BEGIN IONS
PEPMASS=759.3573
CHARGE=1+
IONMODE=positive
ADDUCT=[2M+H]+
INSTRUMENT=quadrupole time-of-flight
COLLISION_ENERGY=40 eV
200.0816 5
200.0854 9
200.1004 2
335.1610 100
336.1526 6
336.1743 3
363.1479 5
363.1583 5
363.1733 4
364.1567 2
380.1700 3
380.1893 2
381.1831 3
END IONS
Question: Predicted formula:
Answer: C19H21N7O2
Question: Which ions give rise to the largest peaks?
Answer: 335.1610 C18H19N6O+; 200.0816 C11H10N3O+
Question: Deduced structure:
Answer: CCc1nc(-c2ccc(C(=O)N3CCc4c(cnn4C)C3C(N)=O)cc2)n[nH]1
